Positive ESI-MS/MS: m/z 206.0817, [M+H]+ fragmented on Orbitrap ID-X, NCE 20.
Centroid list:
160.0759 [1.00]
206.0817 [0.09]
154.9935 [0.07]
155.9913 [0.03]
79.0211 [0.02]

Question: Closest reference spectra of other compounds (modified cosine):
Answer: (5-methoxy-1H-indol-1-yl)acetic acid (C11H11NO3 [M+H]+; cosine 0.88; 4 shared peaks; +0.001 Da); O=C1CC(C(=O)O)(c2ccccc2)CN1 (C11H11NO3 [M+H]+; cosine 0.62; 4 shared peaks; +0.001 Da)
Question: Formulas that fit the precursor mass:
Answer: C11H11NO3 (+2.6 ppm), C8H12FNO4 (-3.0 ppm), C9H13F2NS (+3.6 ppm)
Question: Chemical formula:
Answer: C11H11NO3
Question: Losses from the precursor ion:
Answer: CH2O2 (formic acid (or H2O + CO)) to 160.0759
Question: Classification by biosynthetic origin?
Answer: Alkaloids / Tryptophan alkaloids / Simple indole alkaloids
Question: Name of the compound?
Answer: 5-Methoxyindole-3-acetic acid
Question: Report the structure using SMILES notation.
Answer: COc1ccc2[nH]cc(CC(=O)O)c2c1
